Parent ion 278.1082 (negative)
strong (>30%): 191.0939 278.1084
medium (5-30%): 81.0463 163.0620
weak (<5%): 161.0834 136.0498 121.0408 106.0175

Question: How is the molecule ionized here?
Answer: [M-H]-
Question: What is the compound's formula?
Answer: C12H17N5OS
Question: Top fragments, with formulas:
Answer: 81.0463 C4H5N2-
Question: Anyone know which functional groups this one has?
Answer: pyrazole
Question: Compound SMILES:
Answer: CCc1nsc(NC2CCOC2c2cnn(C)c2)n1
Question: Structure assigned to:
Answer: rac-3-ethyl-N-[(2R,3S)-2-(1-methyl-1H-pyrazol-4-yl)oxolan-3-yl]-1,2,4-thiadiazol-5-amine
Question: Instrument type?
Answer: Bruker timsTOF Pro 2
Question: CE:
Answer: stepped 20/40/60 eV
Question: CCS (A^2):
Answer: 167.0
